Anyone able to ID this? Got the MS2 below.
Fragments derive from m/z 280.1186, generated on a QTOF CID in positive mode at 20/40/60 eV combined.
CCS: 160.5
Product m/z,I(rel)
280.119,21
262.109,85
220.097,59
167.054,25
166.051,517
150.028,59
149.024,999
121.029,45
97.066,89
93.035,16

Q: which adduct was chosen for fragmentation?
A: [M+H]+
Q: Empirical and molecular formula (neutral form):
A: C14H17NO5
Q: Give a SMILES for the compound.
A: CCC(C)(CC(=O)O)NC(=O)c1cccc2c1OCO2
Q: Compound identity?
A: 3-[(1,3-dioxaindan-4-yl)formamido]-3-methylpentanoic acid
